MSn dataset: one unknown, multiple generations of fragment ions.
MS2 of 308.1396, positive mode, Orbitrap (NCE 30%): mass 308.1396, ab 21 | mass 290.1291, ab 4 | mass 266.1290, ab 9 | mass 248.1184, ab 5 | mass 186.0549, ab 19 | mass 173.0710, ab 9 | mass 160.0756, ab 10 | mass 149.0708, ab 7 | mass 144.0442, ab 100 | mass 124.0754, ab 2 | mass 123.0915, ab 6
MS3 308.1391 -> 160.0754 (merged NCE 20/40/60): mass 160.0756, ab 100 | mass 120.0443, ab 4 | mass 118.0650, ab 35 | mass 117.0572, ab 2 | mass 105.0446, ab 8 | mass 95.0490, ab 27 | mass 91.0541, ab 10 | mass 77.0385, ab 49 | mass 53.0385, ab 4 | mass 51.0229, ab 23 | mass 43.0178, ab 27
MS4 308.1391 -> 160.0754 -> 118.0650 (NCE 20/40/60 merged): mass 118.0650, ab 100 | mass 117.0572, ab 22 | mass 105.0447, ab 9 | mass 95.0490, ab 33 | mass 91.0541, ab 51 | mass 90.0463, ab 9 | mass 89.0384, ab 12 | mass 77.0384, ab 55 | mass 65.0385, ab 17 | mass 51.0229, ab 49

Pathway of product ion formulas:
C18H18N3O2+ -(C8H8N2O)-> C10H10NO+ -(C2H2O)-> C8H8N+
Question: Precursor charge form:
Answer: [M+H]+
Question: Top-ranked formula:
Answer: C18H17N3O2
Question: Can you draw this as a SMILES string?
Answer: c1(-c2noc(C)c2C(=O)Nc2cc(C)cc(C)n2)ccccc1
Question: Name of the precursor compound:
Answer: N-(4,6-dimethylpyridin-2-yl)-5-methyl-3-phenyl-1,2-oxazole-4-carboxamide
